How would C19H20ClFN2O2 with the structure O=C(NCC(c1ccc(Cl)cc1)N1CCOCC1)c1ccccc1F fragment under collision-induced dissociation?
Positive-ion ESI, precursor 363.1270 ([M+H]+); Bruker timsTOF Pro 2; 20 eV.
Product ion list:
mzs: [276.059,123.025,363.127]
intensities: [100,35,15]
ann: ["C15H12ClFNO+","C7H4FO+","C19H21ClFN2O2+"]
Collision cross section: 184.7
